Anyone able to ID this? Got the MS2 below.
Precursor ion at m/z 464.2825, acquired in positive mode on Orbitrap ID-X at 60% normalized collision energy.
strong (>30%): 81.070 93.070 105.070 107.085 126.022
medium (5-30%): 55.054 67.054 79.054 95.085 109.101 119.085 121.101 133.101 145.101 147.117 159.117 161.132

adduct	[M+H-2H2O]+
formula	C26H45NO6S
np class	Terpenoids / Steroids
name	Taurodeoxycholic acid
smiles	CC(CCC(=O)NCCS(=O)(=O)O)C1CCC2C3CCC4CC(O)CCC4(C)C3CC(O)C12C
reported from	Homo sapiens
